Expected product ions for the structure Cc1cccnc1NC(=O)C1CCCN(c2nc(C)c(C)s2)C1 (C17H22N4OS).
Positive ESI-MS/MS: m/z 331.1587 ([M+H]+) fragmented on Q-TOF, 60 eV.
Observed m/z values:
mid-size peaks at m/z 175.0873 / 178.0689 / 195.0962 / 121.0766.
big peaks at m/z 130.0326 / 153.0489 / 167.0644 / 92.0497 / 127.0455 / 205.0797 / 109.0767 / 141.0494.
